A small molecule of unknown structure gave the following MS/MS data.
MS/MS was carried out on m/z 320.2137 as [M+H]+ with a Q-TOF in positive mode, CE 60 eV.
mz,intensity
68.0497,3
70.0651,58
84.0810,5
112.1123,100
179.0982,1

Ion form [M+H]+; neutral M computed as 320.2137 - 1.0073 = 319.2064.
Candidate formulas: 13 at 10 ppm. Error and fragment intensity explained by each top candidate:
C18H26FN3O +1.4 ppm, 100%
C17H31ClFNO -4.4 ppm, 100%
C10H25N9O3 -5.1 ppm, 100%
C13H29N5O2S +7.0 ppm, 100%
C18H26FN3O and C10H25N9O3 explain the fragments about equally well. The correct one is C18H26FN3O (+1.4 ppm, RDBE 7).
Fragments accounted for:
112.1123 C7H14N+, loss of C11H13FN2O
84.0810 C5H10N+, loss of C13H17FN2O
70.0651 C4H8N+, loss of C14H19FN2O; pyrrolinium (proline/pyrrolidine immonium)
68.0497 C4H6N+, loss of C14H21FN2O
Substructures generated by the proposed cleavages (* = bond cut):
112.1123 *C1CCCN1CCC
70.0651 *N1CCCC1
68.0497 *N1CCCC1
All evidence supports C18H26FN3O with the connectivity CCCN1CCCC1C(=O)Nc1cc(F)cc(N2CCCC2)c1.
